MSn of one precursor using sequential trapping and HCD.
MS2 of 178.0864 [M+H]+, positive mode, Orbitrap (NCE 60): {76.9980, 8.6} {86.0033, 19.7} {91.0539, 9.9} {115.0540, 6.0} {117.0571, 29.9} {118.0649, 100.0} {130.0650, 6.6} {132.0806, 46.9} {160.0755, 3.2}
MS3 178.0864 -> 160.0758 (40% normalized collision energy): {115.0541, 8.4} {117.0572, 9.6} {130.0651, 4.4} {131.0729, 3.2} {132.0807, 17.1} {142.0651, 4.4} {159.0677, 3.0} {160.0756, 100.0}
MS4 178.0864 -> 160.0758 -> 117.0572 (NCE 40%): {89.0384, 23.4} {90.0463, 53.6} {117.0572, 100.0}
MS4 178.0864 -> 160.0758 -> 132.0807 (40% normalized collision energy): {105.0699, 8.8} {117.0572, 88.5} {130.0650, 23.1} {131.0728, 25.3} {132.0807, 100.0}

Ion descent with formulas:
C10H12NO2+ -(H2O)-> C10H10NO+ -(C2H3O)-> C8H7N+
C10H12NO2+ -(H2O)-> C10H10NO+ -(CO)-> C9H10N+
What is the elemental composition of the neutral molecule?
C10H11NO2
Any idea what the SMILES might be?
Cc1ccncc1C1CC1C(=O)O
